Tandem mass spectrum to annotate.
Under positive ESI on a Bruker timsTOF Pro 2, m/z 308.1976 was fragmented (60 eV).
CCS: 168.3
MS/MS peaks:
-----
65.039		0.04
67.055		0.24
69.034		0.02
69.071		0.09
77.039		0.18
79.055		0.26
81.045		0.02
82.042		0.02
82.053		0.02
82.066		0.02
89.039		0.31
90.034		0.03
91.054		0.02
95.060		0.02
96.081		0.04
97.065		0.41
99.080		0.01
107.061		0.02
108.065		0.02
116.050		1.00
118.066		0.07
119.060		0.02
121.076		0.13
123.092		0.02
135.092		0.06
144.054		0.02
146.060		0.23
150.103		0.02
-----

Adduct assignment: [M+H]+. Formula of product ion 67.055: C5H7+. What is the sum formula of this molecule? C16H25N3O3. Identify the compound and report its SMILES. C(=O)(N1CCC(c2ncc[nH]2)CC1)C1(COC)CCOCC1.
